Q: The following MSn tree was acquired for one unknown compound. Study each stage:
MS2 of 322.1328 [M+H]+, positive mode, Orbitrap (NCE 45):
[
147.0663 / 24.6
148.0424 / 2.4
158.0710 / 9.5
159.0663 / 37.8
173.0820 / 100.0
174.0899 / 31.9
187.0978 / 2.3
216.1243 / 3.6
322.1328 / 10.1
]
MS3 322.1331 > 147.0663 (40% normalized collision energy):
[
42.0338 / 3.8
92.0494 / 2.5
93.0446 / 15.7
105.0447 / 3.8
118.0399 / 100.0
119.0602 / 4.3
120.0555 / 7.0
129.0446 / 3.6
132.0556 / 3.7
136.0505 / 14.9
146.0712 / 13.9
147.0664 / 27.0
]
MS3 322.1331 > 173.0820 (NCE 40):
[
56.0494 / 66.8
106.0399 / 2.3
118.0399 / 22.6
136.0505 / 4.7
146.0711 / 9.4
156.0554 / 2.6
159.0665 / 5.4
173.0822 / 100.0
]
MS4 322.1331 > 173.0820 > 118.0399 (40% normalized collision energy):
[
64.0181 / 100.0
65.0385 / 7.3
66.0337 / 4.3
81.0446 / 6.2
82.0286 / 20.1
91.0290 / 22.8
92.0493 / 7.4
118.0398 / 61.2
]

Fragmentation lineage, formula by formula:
C14H20N5O2S+ -(C7H13NO2S)-> C7H7N4+
C14H20N5O2S+ -(C5H11NO2S)-> C9H9N4+ -(C3H5N)-> C6H4N3+
Q: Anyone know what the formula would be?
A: C14H19N5O2S
Q: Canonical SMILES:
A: CN(CC1CN(c2ncnc3[nH]ccc23)C1)S(=O)(=O)C1CC1
